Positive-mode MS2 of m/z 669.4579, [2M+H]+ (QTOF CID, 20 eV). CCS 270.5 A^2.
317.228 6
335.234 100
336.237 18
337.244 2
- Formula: C19H30N2O3
